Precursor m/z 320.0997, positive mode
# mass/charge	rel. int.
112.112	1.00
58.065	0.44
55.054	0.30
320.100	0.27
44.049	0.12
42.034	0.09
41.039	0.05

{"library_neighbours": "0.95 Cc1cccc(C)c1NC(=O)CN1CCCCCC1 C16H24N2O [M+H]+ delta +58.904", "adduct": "[M+H]+", "neutral_mass": "319.0925", "formula": "C14H17N5S2", "precursor_ion": "C14H18N5S2+", "fragments": "112.112 C7H14N+; 58.065 C3H8N+; 55.054 C4H7+; 44.049 C2H6N+; 42.034 C2H4N+; 41.039 C3H5+", "smiles": "c1csc(-c2nn3c(CN4CCCCCC4)nnc3s2)c1", "instrument": "Orbitrap ID-X, MSn scans merged into one pseudo-MS2", "collision_energy": "stepped or merged NCE 15/20/30/40/60"}
